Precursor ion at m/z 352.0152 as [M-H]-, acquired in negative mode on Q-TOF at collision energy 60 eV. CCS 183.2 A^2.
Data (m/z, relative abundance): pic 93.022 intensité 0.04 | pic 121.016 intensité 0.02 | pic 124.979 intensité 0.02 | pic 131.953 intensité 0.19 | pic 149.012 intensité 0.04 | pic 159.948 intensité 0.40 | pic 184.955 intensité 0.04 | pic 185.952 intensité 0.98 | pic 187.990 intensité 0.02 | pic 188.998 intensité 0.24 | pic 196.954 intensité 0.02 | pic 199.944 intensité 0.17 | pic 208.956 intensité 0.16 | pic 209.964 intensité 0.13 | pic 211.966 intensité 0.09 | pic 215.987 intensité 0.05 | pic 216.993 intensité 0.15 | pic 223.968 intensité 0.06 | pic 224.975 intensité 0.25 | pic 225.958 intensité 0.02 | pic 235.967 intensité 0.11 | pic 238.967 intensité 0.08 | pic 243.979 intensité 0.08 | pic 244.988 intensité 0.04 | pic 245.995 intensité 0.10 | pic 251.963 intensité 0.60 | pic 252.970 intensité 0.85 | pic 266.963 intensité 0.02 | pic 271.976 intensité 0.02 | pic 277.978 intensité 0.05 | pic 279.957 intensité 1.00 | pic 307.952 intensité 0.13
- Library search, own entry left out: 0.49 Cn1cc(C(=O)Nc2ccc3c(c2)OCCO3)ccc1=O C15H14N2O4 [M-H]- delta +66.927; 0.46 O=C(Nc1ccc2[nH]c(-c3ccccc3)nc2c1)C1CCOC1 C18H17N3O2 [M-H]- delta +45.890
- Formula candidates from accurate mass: C16H13Cl2NO4 (+0.9 ppm), C11H11F3N3O3PS (+3.9 ppm), C14H11NO8S (+5.5 ppm), C11H9ClN7O3P (+9.0 ppm); 127 CHNOPSFCl formulas within 10 ppm
- Elemental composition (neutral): C16H13Cl2NO4
- Rings/DBs: 10
- What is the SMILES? COc1c(Cl)cc(C(=O)Nc2ccc3c(c2)OCCO3)cc1Cl
